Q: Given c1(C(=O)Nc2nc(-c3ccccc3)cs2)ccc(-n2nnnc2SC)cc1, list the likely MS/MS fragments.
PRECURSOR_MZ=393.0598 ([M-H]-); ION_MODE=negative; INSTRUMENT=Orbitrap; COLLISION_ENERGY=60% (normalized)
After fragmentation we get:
big peaks, >30%: [174.0259 [C9H6N2S-]]
mid-size peaks, 5-30%: [70.9833, 173.0181 [C9H5N2S-]]
small peaks, <5%: [133.0119, 185.0472]
